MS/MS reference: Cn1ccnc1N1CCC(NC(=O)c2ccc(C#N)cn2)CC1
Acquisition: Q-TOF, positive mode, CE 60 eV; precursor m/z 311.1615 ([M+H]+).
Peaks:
110.0716 <100%> "C5H8N3+", 136.0872 <15%> "C7H10N3+", 69.0455 <9%> "C3H5N2+"
103.0295 <7%> "C6H3N2+", 82.0528 <6%> "C4H6N2+", 83.0607 <6%> "C4H7N2+"
134.0717 <6%> "C7H8N3+", 81.0451 <5%> "C4H5N2+", 96.0560 <4%> "C4H6N3+"
108.0558 <4%> "C5H6N3+", 95.0605 <2%> "C5H7N2+", 97.0640 <2%> "C6H9O+"
164.1185 <2%> "C9H14N3+"
